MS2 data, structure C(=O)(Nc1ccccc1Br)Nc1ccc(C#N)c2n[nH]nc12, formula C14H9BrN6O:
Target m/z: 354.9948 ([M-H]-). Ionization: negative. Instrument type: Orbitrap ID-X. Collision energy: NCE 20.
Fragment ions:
#ProductMz,I(rel)
184.0258,35
158.0466,100
156.0200,6
